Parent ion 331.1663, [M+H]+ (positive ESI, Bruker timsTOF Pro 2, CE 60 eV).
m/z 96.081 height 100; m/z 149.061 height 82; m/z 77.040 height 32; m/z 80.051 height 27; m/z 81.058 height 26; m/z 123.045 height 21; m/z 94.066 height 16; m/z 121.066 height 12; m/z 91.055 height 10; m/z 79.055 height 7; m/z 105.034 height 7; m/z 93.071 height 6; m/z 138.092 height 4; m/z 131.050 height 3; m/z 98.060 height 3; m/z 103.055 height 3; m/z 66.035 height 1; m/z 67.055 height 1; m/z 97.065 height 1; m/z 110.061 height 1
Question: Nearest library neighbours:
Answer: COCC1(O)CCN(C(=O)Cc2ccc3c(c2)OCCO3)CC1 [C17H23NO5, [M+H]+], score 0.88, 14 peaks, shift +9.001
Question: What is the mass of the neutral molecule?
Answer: 330.1580
Question: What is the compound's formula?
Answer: C18H22N2O4
Question: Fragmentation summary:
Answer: 149.061 C9H9O2+; 123.045 C7H7O2+; 121.066 C8H9O+; 96.081 C6H10N+; 94.066 C6H8N+; 81.058 C5H7N+; 80.051 C5H6N+; 77.040 C6H5+
Question: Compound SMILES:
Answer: o1nc(C)c(C(C)(C)NC(=O)Cc2ccc3c(c2)OCCO3)c1C
